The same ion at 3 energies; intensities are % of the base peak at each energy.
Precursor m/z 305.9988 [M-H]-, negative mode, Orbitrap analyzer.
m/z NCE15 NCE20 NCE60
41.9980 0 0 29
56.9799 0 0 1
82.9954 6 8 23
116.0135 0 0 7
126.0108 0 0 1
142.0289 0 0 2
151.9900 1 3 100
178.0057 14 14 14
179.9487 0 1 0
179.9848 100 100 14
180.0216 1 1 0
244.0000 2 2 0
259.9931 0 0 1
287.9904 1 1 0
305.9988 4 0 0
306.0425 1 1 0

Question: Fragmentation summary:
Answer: 178.0057 C9H5ClNO-, 151.9900 C7H3ClNO-, 82.9954 C4H3S-, 41.9980 CNO-
Question: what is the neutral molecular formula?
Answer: C14H10ClNO3S
Question: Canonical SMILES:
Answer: O=C(CC1(O)C(=O)Nc2ccc(Cl)cc21)c1cccs1
